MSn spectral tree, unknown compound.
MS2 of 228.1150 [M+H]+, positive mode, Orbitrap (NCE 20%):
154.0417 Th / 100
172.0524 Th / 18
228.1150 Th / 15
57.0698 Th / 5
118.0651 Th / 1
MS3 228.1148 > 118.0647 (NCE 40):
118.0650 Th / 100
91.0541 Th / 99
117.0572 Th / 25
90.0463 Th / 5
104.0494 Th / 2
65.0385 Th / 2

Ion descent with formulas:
C12H19ClNO+ -(C4H11ClO)-> C8H8N+
FORMULA: C12H18ClNO
CLASS: Benzenoids > Benzene and substituted derivatives > Halobenzenes
SMILES: CC(C)(C)NCC(O)c1ccccc1Cl
